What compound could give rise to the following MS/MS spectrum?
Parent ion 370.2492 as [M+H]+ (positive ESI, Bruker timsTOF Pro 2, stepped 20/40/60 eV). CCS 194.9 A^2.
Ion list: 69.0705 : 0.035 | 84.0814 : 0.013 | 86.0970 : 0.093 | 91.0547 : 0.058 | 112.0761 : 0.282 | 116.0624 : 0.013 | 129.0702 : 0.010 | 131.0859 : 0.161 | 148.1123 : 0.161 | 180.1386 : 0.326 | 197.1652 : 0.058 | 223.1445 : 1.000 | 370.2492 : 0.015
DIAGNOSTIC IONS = 91.0547 = benzyl/tropylium
FORMULA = C22H31N3O2
RDBE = 9
GROUPS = amide, urea, benzene ring, piperidine
SMILES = O=C(NC1CCC(C(=O)N2CCCCC2)C1)NC1CCC1c1ccccc1
